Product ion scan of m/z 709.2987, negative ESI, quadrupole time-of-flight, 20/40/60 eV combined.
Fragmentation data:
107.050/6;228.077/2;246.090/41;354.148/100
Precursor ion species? [2M-H]-
What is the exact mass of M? 355.1532
What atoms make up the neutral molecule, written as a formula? C19H21N3O4
Which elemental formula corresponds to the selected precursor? C38H41N6O8-
Identify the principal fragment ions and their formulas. 354.148 C19H20N3O4-; 246.090 C12H12N3O3-; 107.050 C7H7O-
Please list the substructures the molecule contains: amide; alcohol; benzene ring; imidazole
Deduced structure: O(CC(O)CNC(=O)c1ccc2c(c1)[nH]c(=O)n2C)c1cccc(C)c1
